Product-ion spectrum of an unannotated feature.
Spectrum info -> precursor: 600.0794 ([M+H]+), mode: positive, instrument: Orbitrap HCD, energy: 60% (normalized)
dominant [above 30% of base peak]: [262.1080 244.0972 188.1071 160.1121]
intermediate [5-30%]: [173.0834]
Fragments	244.0972 C14H14NO3+; 188.1071 C12H14NO+; 173.0834 C11H11NO+; 160.1121 C11H14N+
Formula	C27H26BrN3O6S
Smiles	CCN(CC)c1ccc2cc(C(=O)N3CCN(C(=O)C4=Cc5c(Br)cccc5S4(=O)=O)CC3)c(=O)oc2c1
Name	STAT3-IN-3
